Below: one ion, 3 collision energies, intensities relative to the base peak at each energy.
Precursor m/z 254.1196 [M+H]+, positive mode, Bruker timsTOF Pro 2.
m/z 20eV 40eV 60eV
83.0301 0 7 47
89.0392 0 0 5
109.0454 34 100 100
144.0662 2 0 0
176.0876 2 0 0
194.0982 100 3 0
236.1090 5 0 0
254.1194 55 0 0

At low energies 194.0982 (C11H13FNO+) dominates the spectrum; 109.0454 (C7H6F+) does so at high energies.
Main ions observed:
194.0982 C11H13FNO+; 109.0454 C7H6F+
What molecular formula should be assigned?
C13H16FNO3
SMILES:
COC(=O)C1CC(O)CN1Cc1cccc(F)c1
